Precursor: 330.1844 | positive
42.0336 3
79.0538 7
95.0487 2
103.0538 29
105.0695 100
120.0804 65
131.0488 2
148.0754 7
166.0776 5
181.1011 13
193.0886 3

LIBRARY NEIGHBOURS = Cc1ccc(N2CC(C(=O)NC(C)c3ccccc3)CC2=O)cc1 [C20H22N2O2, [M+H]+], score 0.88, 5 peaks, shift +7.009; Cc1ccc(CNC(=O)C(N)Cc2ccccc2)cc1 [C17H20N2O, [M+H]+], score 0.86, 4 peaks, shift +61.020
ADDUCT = [M+H]+
FORMULA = C23H23NO
PRECURSOR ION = C23H24NO+
SMILES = c1ccccc1C(C)(C(=O)NC(C)c1ccccc1)c1ccccc1
INSTRUMENT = Orbitrap ID-X
COLLISION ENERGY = 60% (normalized)
